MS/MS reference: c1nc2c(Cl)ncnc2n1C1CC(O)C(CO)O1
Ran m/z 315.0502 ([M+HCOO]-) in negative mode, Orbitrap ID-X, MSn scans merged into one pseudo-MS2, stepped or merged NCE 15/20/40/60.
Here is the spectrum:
44.9977(44), 90.0098(21), 117.0207(23), 152.9971(100), 315.0493(6)
